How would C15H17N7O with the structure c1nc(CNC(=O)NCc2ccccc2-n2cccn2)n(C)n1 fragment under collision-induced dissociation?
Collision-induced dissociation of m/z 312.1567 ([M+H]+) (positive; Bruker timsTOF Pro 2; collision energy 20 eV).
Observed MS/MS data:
above 30% of base peak: m/z 113.0827 / 139.0622 / 157.0770 / 174.1035 / 200.0831
5-30%: m/z 84.0556 / 96.0560
below 5%: m/z 312.1569
